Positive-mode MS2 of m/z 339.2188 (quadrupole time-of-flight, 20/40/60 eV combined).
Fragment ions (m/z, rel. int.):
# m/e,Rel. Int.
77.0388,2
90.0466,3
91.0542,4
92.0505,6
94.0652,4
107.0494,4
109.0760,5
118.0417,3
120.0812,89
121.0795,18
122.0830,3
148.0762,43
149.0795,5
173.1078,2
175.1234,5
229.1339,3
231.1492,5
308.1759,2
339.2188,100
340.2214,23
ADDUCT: [M+H]+
FORMULA: C20H26N4O
SMILES: CNC(=O)c1ccc(CN2CCC(CNc3cccc(C)n3)C2)cc1
